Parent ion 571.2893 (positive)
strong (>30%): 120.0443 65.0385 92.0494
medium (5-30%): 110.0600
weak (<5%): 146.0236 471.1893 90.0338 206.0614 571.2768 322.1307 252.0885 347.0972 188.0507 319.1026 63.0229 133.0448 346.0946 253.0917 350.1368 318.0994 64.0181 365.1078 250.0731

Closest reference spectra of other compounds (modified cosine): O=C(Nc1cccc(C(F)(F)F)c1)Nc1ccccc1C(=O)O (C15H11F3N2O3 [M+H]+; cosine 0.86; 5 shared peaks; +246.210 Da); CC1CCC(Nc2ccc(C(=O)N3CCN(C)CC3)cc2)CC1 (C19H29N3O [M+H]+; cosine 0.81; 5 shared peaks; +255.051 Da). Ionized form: [M+H]+. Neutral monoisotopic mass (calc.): 570.2815. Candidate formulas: C29H34N10O3 (+0.9 ppm), C34H45ClFO2P (-1.7 ppm), C28H39ClN8O3 (-2.4 ppm), C32H46Cl2F2O2 (-4.0 ppm); 189 CHNOPSFCl formulas within 5 ppm. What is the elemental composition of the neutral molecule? C29H34N10O3. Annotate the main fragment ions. 146.0236 C8H4NO2+; 120.0443 C7H6NO+; 110.0600 C6H8NO+; 92.0494 C6H6N+; 65.0385 C5H5+. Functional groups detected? amide, tertiary amine, urea, benzene ring, piperazine, morpholine, pyrimidine. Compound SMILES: c1cc(C(=O)N2CCN(C)CC2)ccc1NC(=O)Nc1ccc(-c2nc(N3CCOCC3)c3nnn(CC)c3n2)cc1. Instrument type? Orbitrap ID-X, MSn scans merged into one pseudo-MS2. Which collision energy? NCE 20/40/45/60 merged.
